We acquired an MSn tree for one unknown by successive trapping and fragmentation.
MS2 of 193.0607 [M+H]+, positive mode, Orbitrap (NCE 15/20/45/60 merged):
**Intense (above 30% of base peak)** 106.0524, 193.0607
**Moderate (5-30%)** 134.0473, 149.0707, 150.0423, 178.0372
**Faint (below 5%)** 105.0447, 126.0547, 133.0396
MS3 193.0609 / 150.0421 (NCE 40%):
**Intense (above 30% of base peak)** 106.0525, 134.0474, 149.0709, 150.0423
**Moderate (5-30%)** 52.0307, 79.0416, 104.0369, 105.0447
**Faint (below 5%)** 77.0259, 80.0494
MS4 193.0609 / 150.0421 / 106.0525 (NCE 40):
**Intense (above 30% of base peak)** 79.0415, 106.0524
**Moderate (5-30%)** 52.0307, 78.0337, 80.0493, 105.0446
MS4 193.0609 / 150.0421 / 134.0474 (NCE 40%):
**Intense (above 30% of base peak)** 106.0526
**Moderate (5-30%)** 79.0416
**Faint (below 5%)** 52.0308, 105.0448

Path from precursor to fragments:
C9H9N2O3+, minus C2H3O gives C7H6N2O2+, minus CO2 gives C6H6N2+
C9H9N2O3+, minus C2H3O gives C7H6N2O2+, minus O gives C7H6N2O+
formula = C9H8N2O3
smiles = COc1ccn2c(C(=O)O)cnc2c1
name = 7-METHOXYIMIDAZO[1,2-A]PYRIDINE-3-CARBOXYLIC ACID
